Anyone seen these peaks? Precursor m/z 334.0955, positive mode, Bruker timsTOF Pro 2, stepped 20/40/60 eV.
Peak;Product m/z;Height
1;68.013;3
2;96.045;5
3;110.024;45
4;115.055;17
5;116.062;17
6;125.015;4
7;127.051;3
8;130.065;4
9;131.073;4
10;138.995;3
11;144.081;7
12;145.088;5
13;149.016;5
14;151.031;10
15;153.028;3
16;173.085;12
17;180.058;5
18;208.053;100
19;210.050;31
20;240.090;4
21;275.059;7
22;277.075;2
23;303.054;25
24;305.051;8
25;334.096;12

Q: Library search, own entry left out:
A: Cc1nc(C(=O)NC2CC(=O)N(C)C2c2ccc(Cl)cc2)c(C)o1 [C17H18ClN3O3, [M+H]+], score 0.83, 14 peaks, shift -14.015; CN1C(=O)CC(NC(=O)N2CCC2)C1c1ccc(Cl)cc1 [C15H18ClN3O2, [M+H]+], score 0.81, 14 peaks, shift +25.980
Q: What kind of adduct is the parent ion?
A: [M+H]+
Q: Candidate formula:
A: C16H16ClN3O3
Q: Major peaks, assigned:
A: 303.054 C15H12ClN2O3+, 208.053 C11H11ClNO+, 110.024 C5H4NO2+
Q: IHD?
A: 10
Q: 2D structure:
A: Cc1ocnc1C(=O)NC1CC(=O)N(C)C1c1ccc(Cl)cc1
